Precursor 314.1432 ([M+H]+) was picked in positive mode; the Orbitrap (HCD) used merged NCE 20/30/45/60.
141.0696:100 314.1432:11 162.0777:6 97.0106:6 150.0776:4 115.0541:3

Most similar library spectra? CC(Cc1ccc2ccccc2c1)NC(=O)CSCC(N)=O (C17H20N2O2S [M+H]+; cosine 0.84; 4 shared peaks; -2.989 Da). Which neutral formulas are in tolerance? C16H19N5S (-0.6 ppm), C18H20ClN3 (+4.3 ppm), C13H26ClFNO2P (-4.6 ppm); 16 CHNOPSFCl formulas within 5 ppm. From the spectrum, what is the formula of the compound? C16H19N5S. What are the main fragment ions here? 141.0696 C11H9+. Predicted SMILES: Cn1nnnc1SCCCNCc1cccc2ccccc12.
